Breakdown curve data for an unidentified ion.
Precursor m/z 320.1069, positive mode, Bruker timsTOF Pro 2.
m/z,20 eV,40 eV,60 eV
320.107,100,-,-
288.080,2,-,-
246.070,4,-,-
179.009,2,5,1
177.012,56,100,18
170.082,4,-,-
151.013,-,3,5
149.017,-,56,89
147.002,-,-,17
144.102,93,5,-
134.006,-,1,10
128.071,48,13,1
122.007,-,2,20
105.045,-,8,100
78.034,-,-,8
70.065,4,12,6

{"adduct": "[M+H]+", "formula": "C15H17N3O3S", "name": "methyl 2-(1-{3-aminothieno[2,3-b]pyridine-2-carbonyl}pyrrolidin-2-yl)acetate", "smiles": "COC(=O)CC1CCCN1C(=O)c1sc2ncccc2c1N"}
